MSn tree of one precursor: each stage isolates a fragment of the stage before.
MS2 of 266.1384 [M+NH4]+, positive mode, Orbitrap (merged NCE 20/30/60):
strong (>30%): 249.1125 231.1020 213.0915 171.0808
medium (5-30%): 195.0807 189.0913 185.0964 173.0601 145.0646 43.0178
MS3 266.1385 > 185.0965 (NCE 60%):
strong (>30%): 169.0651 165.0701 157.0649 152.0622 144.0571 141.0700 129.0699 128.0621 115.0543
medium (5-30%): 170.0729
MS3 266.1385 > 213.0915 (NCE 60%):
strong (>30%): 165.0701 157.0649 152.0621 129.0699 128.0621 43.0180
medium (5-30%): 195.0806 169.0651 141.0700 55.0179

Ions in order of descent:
C14H20NO4+ -(CH7NO3)-> C13H13O+
C14H20NO4+ -(H7NO2)-> C14H13O2+
1. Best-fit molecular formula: C14H16O4
2. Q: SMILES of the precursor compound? CC(=O)CCCC1Cc2cccc(O)c2C(=O)O1
3. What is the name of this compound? 3-(4-Oxopentyl)-8-hydroxy-3,4-dihydro-1H-2-benzopyran-1-one
4. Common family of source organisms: Trichocomaceae
